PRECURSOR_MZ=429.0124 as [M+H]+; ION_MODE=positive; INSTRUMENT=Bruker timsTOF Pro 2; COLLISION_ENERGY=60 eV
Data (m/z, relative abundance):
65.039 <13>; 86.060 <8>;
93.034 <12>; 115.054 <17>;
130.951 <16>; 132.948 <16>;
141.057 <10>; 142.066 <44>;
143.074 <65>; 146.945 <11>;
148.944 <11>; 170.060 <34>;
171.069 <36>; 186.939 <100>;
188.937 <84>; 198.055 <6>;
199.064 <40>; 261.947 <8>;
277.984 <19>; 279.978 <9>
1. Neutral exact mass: 428.0042
2. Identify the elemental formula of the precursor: C16H18BrN2O5S+
3. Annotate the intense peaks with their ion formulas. 198.055 C12H8NO2+, 186.939 C6H4BrO2+, 170.060 C11H8NO+, 146.945 C4H4BrO+, 130.951 C4H4Br+, 93.034 C6H5O+, 86.060 C4H8NO+, 65.039 C5H5+
4. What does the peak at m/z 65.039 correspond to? C5H5+
5. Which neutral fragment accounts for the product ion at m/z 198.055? C4H10BrNO3S
6. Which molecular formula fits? C16H17BrN2O5S
7. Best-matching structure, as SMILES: Cc1cc(Br)oc1C(=O)Nc1ccc(S(=O)(=O)N2CCOCC2)cc1
